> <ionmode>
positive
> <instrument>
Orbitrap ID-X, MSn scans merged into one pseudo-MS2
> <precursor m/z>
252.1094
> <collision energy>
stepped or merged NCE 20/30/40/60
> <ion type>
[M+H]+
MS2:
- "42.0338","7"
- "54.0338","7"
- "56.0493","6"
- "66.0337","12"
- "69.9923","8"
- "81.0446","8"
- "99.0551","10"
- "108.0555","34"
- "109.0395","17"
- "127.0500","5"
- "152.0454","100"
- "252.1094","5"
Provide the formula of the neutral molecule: C10H13N5O3. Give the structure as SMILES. c1cc(NC(=O)N2CCNC(=O)C2)nc(OC)n1.
